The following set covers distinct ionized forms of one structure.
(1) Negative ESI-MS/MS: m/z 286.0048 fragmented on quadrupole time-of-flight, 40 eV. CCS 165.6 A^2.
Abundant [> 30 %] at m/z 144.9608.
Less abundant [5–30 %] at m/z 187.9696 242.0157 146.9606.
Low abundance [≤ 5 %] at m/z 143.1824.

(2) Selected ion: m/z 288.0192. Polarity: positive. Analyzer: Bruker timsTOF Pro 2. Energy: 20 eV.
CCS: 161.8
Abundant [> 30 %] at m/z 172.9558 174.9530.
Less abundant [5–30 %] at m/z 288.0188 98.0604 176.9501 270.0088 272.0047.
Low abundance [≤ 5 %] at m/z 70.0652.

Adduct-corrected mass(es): 287.0121 from 286.0048 as [M-H]-, 287.0119 from 288.0192 as [M+H]+.
- Based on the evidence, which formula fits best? C12H11Cl2NO3
- Fragment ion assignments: from the [M-H]- precursor, 242.0157 C11H10Cl2NO-; 144.9608 C6H3Cl2-
- Structure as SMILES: O=C(O)C1CCN(C(=O)c2ccc(Cl)c(Cl)c2)C1
- Name: 1-(3,4-dichlorobenzoyl)pyrrolidine-3-carboxylic acid
